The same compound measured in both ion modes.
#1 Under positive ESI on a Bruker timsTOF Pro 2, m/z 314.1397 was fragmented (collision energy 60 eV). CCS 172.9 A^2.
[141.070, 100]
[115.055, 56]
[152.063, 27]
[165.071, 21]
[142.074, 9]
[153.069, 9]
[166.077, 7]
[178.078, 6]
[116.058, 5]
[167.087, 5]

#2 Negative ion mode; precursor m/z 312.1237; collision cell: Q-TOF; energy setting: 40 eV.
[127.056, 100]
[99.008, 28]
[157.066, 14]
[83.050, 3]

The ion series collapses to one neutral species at 313.1324 from 314.1397 as [M+H]+, 313.1310 from 312.1237 as [M-H]-.
{"formula": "C18H19NO4", "fragments": "from the [M+H]+ precursor, 178.078 C14H10+; 167.087 C13H11+; 165.071 C13H9+; 152.063 C12H8+; 141.070 C11H9+", "smiles": "O=C(O)CCC(=O)N1CC(OCc2cccc3ccccc23)C1"}
